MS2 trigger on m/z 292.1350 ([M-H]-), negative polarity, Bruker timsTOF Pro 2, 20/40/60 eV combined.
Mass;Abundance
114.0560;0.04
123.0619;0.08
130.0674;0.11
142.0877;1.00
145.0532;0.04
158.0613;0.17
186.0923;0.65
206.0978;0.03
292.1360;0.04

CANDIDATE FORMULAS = C12H19N7S (0.0 ppm), C11H21ClFN5O (+1.4 ppm), C16H20FNO3 (-1.5 ppm), C11H20F5NO2 (+2.9 ppm), C11H24ClN5S (-6.2 ppm); 20 CHNOPSFCl formulas within 10 ppm
FORMULA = C16H20FNO3
FRAGMENTS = 186.0923 C12H12NO-, 158.0613 C10H8NO-, 145.0532 C9H7NO-, 142.0877 C7H12NO2-, 123.0619 C8H8F-, 114.0560 C5H8NO2-
SMILES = CC(CN(C(=O)C(C)c1ccccc1F)C1CC1)C(=O)O
